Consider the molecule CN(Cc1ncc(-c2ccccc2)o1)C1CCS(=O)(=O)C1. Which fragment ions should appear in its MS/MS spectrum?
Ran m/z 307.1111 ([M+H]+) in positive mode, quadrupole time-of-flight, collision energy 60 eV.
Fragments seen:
# weak (<5%)
162.057
# medium (5-30%)
77.039, 105.035
# strong (>30%)
103.055
CCS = 171.1
